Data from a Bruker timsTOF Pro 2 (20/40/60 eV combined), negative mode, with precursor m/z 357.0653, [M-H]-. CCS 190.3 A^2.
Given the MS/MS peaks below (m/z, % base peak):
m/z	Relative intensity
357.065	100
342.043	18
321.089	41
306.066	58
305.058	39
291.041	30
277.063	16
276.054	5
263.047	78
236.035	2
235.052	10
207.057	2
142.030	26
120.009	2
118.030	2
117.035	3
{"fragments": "342.043 C17H11ClN2O4-; 321.089 C18H13N2O4-; 306.066 C17H10N2O4-; 291.041 C16H7N2O4-; 276.054 C16H8N2O3-; 117.035 C8H5O-", "formula": "C18H15ClN2O4", "rdbe": "12", "smiles": "COc1cc2nc(C(Cl)=Cc3ccc(O)cc3)[nH]c(=O)c2cc1OC", "name": "2-[1-chloro-2-(4-hydroxyphenyl)ethenyl]-6,7-dimethoxy-3,4-dihydroquinazolin-4-one"}
